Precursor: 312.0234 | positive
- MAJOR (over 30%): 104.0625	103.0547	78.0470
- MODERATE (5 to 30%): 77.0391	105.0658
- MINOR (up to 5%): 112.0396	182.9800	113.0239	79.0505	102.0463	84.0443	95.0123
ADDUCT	[M+H]+
FORMULA	C13H14BrNO3
FRAGMENTS	182.9800 C8H8Br+, 113.0239 C5H5O3+, 112.0396 C5H6NO2+, 104.0625 C8H8+, 103.0547 C8H7+, 78.0470 C6H6+, 77.0391 C6H5+
SMILES	CC(NC(=O)C1CC1C(=O)O)c1cccc(Br)c1
INSTRUMENT	Bruker timsTOF Pro 2
COLLISION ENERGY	60 eV
